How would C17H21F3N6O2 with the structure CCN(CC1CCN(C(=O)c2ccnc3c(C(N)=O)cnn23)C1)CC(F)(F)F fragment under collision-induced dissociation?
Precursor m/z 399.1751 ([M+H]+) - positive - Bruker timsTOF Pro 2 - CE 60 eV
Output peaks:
strong (>30%): 112.037 [C3H5F3N+] 140.069 [C5H9F3N+] 144.020 [C7H2N3O+] 146.035
medium (5-30%): 92.031 [C3H4F2N+] 117.009 118.041 145.027 159.044 201.041 [C9H5N4O2+]
weak (<5%): 82.065 [C5H8N+] 118.016 119.025 172.051 174.031 [C8H4N3O2+] 382.149 [C17H19F3N5O2+]
